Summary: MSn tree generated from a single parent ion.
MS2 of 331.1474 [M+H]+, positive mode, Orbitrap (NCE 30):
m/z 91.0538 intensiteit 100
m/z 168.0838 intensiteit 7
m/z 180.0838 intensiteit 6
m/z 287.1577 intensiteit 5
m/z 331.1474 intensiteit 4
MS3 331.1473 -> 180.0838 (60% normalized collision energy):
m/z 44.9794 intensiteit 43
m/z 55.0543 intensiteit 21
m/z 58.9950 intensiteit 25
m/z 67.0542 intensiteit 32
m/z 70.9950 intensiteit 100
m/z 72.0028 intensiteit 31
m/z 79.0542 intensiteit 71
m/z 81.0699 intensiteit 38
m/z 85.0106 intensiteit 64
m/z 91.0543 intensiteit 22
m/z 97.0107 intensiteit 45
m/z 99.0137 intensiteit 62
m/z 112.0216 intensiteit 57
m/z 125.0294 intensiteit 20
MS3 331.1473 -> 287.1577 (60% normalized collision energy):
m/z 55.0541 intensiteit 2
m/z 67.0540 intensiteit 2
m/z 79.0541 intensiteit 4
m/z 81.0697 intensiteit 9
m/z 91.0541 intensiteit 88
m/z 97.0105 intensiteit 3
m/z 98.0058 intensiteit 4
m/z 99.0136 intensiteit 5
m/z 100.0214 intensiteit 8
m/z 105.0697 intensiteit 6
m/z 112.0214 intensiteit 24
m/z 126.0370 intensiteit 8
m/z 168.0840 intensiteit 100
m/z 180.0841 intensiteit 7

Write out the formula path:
C18H23N2O2S+ -(C8H9NO2)-> C10H14NS+
C18H23N2O2S+ -(CO2)-> C17H23N2S+
{"formula": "C18H22N2O2S", "smiles": "O=C(NCc1nc(C2CCCCC2)cs1)OCc1ccccc1"}
